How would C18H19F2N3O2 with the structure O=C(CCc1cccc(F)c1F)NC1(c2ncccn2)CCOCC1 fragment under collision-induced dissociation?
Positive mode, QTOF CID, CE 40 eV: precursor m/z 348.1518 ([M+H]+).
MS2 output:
(133.0769,100%) (163.0875,19%) (141.0518,12%) [C8H7F2+] (118.0535,12%) (135.0925,11%) (145.0770,4%)
